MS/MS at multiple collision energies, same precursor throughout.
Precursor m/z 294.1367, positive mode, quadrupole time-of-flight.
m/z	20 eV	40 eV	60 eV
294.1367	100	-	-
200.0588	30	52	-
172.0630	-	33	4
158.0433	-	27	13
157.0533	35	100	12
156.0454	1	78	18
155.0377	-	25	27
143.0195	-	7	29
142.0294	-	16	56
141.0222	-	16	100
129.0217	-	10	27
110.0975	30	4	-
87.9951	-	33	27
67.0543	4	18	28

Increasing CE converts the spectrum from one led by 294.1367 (C15H21ClN3O+) to one led by 141.0222 (C6H6ClN2+).
{"adduct": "[M+H]+", "fragments": "200.0588 C8H11ClN3O+, 172.0630 C7H11ClN3+, 157.0533 C7H10ClN2+, 155.0377 C7H8ClN2+, 141.0222 C6H6ClN2+, 110.0975 C7H12N+, 67.0543 C5H7+", "formula": "C15H20ClN3O", "smiles": "C1(C(NC(=O)c2nc(C(C)C)ncc2Cl)C2CC2)CC1", "name": "5-chloro-N-(dicyclopropylmethyl)-2-(propan-2-yl)pyrimidine-4-carboxamide"}
